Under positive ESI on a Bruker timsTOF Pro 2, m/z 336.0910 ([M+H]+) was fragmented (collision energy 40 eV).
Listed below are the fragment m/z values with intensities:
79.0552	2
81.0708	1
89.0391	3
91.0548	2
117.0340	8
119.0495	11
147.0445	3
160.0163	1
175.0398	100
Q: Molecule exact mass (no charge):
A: 335.0827
Q: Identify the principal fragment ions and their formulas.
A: 175.0398 C10H7O3+; 119.0495 C8H7O+; 117.0340 C8H5O+; 89.0391 C7H5+
Q: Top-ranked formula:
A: C16H17NO5S
Q: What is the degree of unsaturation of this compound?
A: 9
Q: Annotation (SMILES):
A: COc1cccc2cc(C(=O)N3CC(C4CS(=O)(=O)C4)C3)oc12
